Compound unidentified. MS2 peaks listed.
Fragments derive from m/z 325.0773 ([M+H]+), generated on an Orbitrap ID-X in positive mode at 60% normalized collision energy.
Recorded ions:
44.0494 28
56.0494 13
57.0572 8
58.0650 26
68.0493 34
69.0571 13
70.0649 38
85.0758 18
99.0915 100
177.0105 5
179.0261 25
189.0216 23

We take [M+H]+, so the intact neutral weighs 325.0773 - 1.0073 = 324.0700 Da.
48 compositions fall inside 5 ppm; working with C15H17ClN2O2S (+0.3 ppm; RDBE 8).
Proposed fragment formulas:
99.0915 C5H11N2+, loss of C10H7ClO2S
85.0758 C4H9N2+, loss of C11H9ClO2S
70.0649 C4H8N+, loss of C11H10ClNO2S
69.0571 C4H7N+, loss of C11H11ClNO2S
68.0493 C4H6N+, loss of C11H12ClNO2S
58.0650 C3H8N+, loss of C12H10ClNO2S
44.0494 C2H6N+, loss of C13H12ClNO2S
What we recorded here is ML-9 free base, with formula C15H17ClN2O2S and SMILES O=S(=O)(c1cccc2c(Cl)cccc12)N1CCCNCC1.
